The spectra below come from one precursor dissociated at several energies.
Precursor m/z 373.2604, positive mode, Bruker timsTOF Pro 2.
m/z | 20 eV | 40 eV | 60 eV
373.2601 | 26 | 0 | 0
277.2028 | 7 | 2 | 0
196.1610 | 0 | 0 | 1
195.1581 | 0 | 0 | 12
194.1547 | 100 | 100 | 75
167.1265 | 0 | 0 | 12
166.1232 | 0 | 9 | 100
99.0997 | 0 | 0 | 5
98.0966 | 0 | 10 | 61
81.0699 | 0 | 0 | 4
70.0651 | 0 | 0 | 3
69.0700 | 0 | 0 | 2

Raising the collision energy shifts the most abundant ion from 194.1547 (C12H20NO+) to 166.1232 (C10H16NO+).
1. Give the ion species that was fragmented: [M+H]+
2. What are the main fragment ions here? 194.1547 C12H20NO+; 166.1232 C10H16NO+; 98.0966 C6H12N+
3. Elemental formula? C21H32N4O2
4. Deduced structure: n1cc(NC(=O)CC2CCC2)cn1CC1CCCCN1C(=O)CC1CCC1
